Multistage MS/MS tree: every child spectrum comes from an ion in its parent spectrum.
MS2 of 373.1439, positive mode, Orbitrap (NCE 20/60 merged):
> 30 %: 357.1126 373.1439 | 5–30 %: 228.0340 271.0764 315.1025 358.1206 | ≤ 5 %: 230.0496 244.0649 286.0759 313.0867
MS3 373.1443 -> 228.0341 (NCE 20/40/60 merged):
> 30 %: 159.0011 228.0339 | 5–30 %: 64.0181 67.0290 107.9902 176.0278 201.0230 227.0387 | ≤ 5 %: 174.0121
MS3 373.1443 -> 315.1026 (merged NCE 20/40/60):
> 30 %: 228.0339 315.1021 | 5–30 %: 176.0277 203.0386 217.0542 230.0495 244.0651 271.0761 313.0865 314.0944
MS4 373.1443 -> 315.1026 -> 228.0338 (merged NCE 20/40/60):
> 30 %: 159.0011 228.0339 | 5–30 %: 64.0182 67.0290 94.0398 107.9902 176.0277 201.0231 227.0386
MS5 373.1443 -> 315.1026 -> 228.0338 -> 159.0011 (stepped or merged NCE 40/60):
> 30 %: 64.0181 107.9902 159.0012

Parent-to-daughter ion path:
C17H21N6O2S+ -(C7H15NO2)-> C10H6N5S+
C17H21N6O2S+ -(C3H6O)-> C14H15N6OS+ -(C4H9NO)-> C10H6N5S+
Ionized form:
[M+H]+
Best-fit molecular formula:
C17H20N6O2S
Structure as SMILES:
CC(C)(O)c1cc2nc(-c3cnc(N)nc3)nc(N3CCOCC3)c2s1
